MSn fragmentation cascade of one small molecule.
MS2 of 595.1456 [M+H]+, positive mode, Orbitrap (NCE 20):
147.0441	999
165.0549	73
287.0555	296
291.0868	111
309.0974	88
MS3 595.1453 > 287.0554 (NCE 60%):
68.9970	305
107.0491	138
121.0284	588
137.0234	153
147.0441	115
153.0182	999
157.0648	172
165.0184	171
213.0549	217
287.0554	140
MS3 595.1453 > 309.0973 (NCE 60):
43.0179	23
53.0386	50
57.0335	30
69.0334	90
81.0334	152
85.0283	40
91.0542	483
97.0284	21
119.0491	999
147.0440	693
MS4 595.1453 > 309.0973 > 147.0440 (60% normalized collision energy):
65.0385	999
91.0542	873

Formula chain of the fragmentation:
C30H27O13+ -(C15H16O7)-> C15H11O6+
C30H27O13+ -(C15H10O6)-> C15H17O7+ -(C6H10O5)-> C9H7O2+
{"formula": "C30H26O13", "class": "Flavonoids / Flavonoid glycosides", "smiles": "O=C(C=Cc1ccc(O)cc1)OCC1OC(Oc2c(-c3ccc(O)cc3)oc3cc(O)cc(O)c3c2=O)C(O)C(O)C1O", "name": "Tiliroside", "reported_from": "Quercus ilex, Phlomoides spectabilis and others"}
